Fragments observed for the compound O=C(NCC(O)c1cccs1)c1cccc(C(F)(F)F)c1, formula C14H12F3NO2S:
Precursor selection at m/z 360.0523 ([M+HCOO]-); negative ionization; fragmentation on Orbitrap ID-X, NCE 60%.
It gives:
major (> 30 %) | 230.0439 [C10H7F3NO2-]; 145.0272 [C7H4F3-]; 84.0090 [C3H2NO2-]; 82.9960 [C4H3S-]; 44.9979
moderate (5–30 %) | 202.0489 [C9H7F3NO-]; 201.0172; 200.0333 [C9H5F3NO-]; 182.0425 [C9H6F2NO-]; 162.0363 [C9H5FNO-]; 41.9983 [CNO-]
minor (≤ 5 %) | 212.0333 [C10H5F3NO-]; 203.0329; 189.0172; 180.0269 [C9H4F2NO-]
